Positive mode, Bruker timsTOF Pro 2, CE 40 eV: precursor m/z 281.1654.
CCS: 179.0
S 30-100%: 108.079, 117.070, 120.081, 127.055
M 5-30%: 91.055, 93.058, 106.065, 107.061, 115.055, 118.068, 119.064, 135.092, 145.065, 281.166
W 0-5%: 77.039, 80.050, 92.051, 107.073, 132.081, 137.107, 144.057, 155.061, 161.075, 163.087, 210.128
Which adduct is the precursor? [M+H]+
Candidate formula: C18H20N2O
Contained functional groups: amide, benzene ring, pyridine
Propose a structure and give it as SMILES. CCc1cnccc1CNC(=O)C1CC1c1ccccc1
